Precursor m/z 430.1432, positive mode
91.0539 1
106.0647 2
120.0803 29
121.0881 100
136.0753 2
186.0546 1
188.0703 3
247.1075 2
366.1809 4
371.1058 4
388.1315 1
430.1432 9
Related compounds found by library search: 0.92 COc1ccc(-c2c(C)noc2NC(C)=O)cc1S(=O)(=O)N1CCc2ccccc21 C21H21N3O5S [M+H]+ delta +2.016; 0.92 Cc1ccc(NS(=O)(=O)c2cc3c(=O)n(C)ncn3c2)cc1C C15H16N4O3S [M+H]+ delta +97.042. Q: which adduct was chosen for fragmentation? [M+H]+. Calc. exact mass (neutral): 429.1358. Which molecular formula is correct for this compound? C21H23N3O5S. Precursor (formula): C21H24N3O5S+. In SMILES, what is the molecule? COc1ccc(-c2c(C)noc2NC(C)=O)cc1S(=O)(=O)N(C)c1ccc(C)cc1. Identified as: N-(4-{4-METHOXY-3-[METHYL(4-METHYLPHENYL)SULFAMOYL]PHENYL}-3-METHYL-1,2-OXAZOL-5-YL)ACETAMIDE. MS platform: Orbitrap ID-X. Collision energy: merged NCE 15/20/60.
